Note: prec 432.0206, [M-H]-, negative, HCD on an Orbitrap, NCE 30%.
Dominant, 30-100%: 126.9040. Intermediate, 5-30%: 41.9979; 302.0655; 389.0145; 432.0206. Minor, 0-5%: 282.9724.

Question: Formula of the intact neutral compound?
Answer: C18H16IN3O2
Question: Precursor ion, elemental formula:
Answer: C18H15IN3O2-
Question: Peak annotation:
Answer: 389.0145 C17H14IN2O-; 126.9040 I-; 41.9979 CNO-
Question: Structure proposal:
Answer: COc1cccc(Nc2c(C(N)=O)cnc3c(C)cc(I)cc23)c1
Question: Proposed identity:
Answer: 6-iodo-4-(3-methoxyphenylamino)-8-methylquinoline-3-carboxamide
